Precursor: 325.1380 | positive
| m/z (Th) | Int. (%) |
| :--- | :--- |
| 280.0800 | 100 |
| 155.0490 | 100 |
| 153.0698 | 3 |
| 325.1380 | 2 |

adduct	[M+H]+
formula	C19H20N2OS
fragments	280.0800 C17H14NOS+; 155.0490 C11H7O+
groups	amide, tertiary amine, benzene ring, thiophene
smiles	c1ccc(C(=O)NCC(c2cccs2)N(C)C)c2ccccc12
instrument	Orbitrap ID-X
collision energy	NCE 20%
